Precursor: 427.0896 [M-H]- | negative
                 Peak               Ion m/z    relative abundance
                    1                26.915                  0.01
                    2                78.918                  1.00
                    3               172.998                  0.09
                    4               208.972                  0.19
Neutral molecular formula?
C19H21BrN6O
Which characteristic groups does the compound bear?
amide, pyridine, piperidine, imidazole, aryl bromide
Proposed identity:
1-{6-bromo-2-methylimidazo[1,2-a]pyridine-3-carbonyl}-3-(5-cyclopropyl-1H-1,2,4-triazol-3-yl)piperidine
Report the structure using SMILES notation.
c1cc2nc(C)c(C(=O)N3CCCC(c4n[nH]c(C5CC5)n4)C3)n2cc1Br
Which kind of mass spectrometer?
Bruker timsTOF Pro 2
Energy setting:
60 eV
Collision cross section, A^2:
217.3
